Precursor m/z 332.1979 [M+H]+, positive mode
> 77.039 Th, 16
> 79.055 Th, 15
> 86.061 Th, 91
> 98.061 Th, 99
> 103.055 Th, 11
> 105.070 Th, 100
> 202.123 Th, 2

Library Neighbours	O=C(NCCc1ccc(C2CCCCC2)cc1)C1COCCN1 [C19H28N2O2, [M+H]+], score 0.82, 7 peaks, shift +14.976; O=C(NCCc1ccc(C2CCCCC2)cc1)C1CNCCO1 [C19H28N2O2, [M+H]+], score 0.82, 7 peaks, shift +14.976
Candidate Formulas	C18H25N3O3 (+3.1 ppm), C16H27F2N3S (+3.8 ppm), C13H23F2N7O (-7.8 ppm); 24 CHNOPSFCl formulas within 10 ppm
Formula	C18H25N3O3
Fragments	105.070 C8H9+, 103.055 C8H7+, 98.061 C5H8NO+, 86.061 C4H8NO+, 79.055 C6H7+, 77.039 C6H5+
Smiles	Cc1ccc(CN(C(=O)CN2CCOCC2C(N)=O)C2CC2)cc1
Instrument	Bruker timsTOF Pro 2
Collision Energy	60 eV
Ccs	180.3
